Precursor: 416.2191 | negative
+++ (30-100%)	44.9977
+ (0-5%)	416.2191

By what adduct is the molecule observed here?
[M+HCOO]-
From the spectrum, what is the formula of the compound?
C21H29N3O3
Which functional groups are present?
amide; alcohol; benzene ring; imidazole
Translate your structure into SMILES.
Cc1nc2c(n1CCO)CCC(NC(=O)Cc1cccc(OC(C)C)c1)C2
Instrument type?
Orbitrap ID-X
Collision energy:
15% (normalized)
